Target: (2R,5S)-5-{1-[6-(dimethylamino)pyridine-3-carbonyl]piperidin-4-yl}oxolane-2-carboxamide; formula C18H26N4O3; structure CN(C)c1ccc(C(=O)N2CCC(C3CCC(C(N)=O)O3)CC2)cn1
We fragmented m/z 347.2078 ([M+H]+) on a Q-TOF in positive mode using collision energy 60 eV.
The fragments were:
Abundant [over 30%]: [149.0713 [C8H9N2O+] 94.0656 [C6H8N+]]
Less abundant [5 to 30%]: [121.0763 [C7H9N2+] 135.0556 [C7H7N2O+] 151.0870 [C8H11N2O+] 80.0498 [C5H6N+] 106.0535 [C6H6N2+] 79.0420 [C5H5N+] 93.0575 [C6H7N+] 92.0500 [C6H6N+]]
Low abundance [up to 5%]: [78.0343 [C5H4N+] 104.0496 [C7H6N+] 77.0389 [C6H5+] 260.1758 [C15H22N3O+] 106.0291 [C6H4NO+]]
